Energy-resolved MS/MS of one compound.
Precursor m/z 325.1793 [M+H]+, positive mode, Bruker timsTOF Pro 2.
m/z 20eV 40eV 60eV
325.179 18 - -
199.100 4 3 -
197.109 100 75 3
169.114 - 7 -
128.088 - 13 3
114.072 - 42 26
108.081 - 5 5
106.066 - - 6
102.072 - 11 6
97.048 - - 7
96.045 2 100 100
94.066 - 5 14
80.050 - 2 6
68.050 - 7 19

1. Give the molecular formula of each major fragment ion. 197.109 C10H14FN2O+; 128.088 C7H11FN+; 114.072 C6H9FN+; 102.072 C5H9FN+; 68.050 C4H6N+
2. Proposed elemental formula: C14H21FN6O2
3. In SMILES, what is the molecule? Cc1cc(CN2CC(F)CC2CN(C)Cc2nc(=O)[nH][nH]2)on1
